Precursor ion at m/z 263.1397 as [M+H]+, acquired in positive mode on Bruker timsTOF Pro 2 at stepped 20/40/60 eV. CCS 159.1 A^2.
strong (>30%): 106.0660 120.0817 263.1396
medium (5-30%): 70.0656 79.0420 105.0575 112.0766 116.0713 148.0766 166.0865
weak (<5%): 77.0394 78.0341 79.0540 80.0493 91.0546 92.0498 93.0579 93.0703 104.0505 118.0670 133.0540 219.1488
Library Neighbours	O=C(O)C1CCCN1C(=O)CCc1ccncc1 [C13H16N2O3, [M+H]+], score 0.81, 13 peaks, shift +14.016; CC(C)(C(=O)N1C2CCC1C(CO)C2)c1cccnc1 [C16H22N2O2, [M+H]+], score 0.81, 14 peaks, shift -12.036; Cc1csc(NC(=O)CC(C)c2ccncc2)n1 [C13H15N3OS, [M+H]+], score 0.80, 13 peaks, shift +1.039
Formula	C14H18N2O3
Rdbe	7
Smiles	CC(CC(=O)N1CCCC1C(=O)O)c1ccncc1
